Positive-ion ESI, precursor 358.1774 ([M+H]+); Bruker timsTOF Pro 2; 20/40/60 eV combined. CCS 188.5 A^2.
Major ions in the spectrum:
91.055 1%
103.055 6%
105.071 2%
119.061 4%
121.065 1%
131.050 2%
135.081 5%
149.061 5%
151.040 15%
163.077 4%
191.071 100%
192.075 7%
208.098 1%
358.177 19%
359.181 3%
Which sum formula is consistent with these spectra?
C19H23N3O4
Enter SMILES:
O(C)C1CC(c2ncc[nH]2)N(C(=O)c2ccc(OC3CC3)cc2OC)C1
